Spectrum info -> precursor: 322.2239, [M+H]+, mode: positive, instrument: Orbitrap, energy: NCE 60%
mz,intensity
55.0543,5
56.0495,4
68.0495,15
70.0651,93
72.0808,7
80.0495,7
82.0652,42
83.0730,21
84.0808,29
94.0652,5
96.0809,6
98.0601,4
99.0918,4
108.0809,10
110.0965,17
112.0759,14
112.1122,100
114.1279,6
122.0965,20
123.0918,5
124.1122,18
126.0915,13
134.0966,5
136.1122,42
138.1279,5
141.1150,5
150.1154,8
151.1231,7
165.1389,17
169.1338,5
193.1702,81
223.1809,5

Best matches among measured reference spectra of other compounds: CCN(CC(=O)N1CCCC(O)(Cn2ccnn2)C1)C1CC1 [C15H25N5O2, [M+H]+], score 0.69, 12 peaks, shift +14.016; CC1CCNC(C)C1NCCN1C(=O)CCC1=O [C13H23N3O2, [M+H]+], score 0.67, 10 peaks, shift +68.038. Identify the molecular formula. C16H27N5O2. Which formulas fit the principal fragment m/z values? 193.1702 C12H21N2+; 136.1122 C9H14N+; 112.1122 C7H14N+; 82.0652 C5H8N+; 70.0651 C4H8N+. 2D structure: CC(C)N1CCCC(N2CCCC(n3cc(CO)nn3)C2)C1=O.
